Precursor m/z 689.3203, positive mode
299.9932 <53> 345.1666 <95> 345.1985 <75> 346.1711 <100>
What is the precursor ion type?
[2M+H]+
Which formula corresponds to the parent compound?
C19H24N2O2S
MS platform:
Bruker timsTOF Pro 2
CE:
20 eV
Collision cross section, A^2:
244.6
